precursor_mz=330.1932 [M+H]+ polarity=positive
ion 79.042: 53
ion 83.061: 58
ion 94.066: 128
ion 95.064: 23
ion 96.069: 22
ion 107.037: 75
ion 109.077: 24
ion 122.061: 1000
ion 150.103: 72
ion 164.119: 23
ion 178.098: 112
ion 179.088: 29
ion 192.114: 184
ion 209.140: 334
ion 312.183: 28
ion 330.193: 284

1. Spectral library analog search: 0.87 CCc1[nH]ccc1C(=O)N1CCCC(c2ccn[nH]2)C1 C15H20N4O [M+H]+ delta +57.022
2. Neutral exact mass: 329.1852
3. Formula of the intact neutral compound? C17H23N5O2
4. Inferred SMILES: CCc1[nH]ccc1C(=O)NC1CCC(=O)N(C)C1c1nccn1C
5. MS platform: Bruker timsTOF Pro 2
6. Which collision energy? 20/40/60 eV combined
7. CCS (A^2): 182.6
